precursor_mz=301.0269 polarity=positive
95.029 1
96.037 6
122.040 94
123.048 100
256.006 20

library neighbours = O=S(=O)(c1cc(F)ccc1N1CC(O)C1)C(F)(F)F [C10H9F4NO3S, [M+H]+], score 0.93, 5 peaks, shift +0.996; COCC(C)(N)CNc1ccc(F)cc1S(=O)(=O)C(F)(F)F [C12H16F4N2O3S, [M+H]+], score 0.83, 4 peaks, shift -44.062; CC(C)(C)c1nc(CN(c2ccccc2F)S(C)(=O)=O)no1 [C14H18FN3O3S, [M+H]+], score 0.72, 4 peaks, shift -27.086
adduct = [M+H]+
formula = C9H8F4N2O3S
precursor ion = C9H9F4N2O3S+
rdbe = 5
groups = amide; sulfone; aniline nitrogen; benzene ring; trifluoromethyl; aryl fluoride
smiles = FC(F)(F)S(=O)(=O)c1cc(F)ccc1NCC(N)=O
name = 2-[(4-fluoro-2-trifluoromethanesulfonylphenyl)amino]acetamide
instrument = Bruker timsTOF Pro 2
collision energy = 40 eV
ccs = 153.9
